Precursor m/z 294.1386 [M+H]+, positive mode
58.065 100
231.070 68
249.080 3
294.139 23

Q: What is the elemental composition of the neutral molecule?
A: C13H19N5OS
Q: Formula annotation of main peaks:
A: 249.080 C11H13N4OS+; 231.070 C11H11N4S+; 58.065 C3H8N+
Q: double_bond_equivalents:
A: 7
Q: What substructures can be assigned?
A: alcohol, tertiary amine, piperidine, thiazole, pyrimidine
Q: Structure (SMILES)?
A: CN(C)CC1(O)CCCN(c2ncnc3scnc23)C1
Q: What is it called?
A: 3-[(dimethylamino)methyl]-1-{[1,3]thiazolo[5,4-d]pyrimidin-7-yl}piperidin-3-ol
Q: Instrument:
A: Orbitrap ID-X
Q: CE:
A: 30% (normalized)
